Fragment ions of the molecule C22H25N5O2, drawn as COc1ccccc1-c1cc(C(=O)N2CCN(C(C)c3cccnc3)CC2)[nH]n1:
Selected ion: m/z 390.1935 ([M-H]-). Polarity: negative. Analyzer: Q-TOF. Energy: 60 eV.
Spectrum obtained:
118.0293 100
158.0502 9
171.0567 9 C10H7N2O-
173.0728 3 C10H9N2O-
186.0436 3
226.0629 5 C12H8N3O2-
228.0777 9 C12H10N3O2-
240.0781 21 C13H10N3O2-
269.1051 3 C14H13N4O2-
283.1189 2 C15H15N4O2-
